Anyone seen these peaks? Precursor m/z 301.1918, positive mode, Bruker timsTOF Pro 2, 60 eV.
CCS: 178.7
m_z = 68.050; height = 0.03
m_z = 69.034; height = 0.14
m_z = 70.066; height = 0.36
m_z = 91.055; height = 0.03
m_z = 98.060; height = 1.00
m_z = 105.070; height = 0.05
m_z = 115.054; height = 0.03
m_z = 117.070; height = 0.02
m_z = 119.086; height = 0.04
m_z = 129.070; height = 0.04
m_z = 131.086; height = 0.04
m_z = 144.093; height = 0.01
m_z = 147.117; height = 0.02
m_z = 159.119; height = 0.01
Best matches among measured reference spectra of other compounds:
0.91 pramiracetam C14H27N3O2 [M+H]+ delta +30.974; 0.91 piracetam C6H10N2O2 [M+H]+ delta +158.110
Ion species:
[M+H]+
Molecule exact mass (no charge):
300.1838
What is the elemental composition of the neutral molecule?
C18H24N2O2
Fragment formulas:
131.086 C10H11+; 129.070 C10H9+; 119.086 C9H11+; 105.070 C8H9+; 98.060 C5H8NO+; 70.066 C4H8N+; 69.034 C4H5O+; 68.050 C4H6N+
Hydrogen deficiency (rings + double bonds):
8
SMILES:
CC(C)c1cccc2c1CCN(C(=O)CN1CCCC1=O)C2
